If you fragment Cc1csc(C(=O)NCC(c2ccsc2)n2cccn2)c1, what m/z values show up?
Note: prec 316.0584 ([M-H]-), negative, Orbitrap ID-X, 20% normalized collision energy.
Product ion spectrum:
41.9979 ... 32% (CNO-)
67.0295 ... 81% (C3H3N2-)
97.0111 ... 54% (C5H5S-)
150.0006 ... 26%
218.0381 ... 81%
316.0568 ... 100%
